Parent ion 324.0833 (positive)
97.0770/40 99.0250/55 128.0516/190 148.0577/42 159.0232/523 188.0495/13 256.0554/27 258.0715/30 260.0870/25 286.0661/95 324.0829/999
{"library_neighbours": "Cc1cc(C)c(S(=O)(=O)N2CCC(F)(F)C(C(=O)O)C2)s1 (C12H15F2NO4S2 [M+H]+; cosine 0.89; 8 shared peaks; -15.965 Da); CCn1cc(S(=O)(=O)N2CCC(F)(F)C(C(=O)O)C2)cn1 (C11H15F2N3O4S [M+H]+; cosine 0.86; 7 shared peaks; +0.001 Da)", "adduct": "[M+H]+", "formula": "C11H15F2N3O4S", "precursor_ion": "C11H16F2N3O4S+", "fragments": "286.0661 C11H13FN3O3S+, 148.0577 C6H8F2NO+, 97.0770 C5H9N2+", "rdbe": "5", "smiles": "Cc1nn(C)cc1S(=O)(=O)N1CCC(F)(F)C(C(=O)O)C1", "instrument": "Bruker timsTOF Pro 2", "collision_energy": "20 eV", "ccs": "164.5"}
